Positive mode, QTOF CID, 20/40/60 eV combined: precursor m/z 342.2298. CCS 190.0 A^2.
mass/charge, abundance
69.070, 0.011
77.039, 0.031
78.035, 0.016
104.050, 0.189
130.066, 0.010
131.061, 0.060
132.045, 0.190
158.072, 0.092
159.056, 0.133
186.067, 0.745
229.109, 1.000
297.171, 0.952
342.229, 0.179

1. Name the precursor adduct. [M+H]+
2. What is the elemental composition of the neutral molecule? C19H27N5O
3. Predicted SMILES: Cc1cc(-n2cncn2)ccc1C(=O)N(CCN(C)C)C1CCCC1
